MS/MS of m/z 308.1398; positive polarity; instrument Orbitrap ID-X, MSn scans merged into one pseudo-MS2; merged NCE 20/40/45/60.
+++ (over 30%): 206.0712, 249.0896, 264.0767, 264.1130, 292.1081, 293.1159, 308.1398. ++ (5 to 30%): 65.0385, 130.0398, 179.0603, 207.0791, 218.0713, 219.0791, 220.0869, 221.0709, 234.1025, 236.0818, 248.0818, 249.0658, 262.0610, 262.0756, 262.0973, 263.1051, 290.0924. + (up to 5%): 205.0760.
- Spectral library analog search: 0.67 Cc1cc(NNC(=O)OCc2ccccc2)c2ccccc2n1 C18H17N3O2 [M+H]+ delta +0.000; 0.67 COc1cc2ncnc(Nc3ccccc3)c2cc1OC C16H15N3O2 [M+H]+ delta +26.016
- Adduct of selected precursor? [M+H]+
- If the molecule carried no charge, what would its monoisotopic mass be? 307.1321
- Write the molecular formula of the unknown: C18H17N3O2
- For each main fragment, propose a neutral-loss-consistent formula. 293.1159 C17H15N3O2+, 292.1081 C17H14N3O2+, 264.1130 C16H14N3O+, 264.0767 C15H10N3O2+, 262.0973 C16H12N3O+, 249.0658 C15H9N2O2+, 248.0818 C15H10N3O+, 218.0713 C14H8N3+
- Can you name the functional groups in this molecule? methoxy; aniline nitrogen; benzene ring
- Structure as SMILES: COc1ccc(C2=Nc3ccccc3N3CCN=C23)cc1OC
